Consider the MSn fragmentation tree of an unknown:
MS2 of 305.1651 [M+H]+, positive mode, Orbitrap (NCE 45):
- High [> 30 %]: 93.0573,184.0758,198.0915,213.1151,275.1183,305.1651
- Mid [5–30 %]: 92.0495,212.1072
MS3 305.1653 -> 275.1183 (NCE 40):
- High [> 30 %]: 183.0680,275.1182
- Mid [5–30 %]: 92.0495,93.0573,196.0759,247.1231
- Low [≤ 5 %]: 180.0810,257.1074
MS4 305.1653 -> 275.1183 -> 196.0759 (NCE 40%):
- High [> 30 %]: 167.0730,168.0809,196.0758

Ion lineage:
C20H21N2O+ -(C2H6)-> C18H15N2O+ -(C5H5N)-> C13H10NO+
Formula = C20H20N2O
Smiles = CCC1CC(=Cc2cccnc2)C(=O)C(=Cc2cccnc2)C1
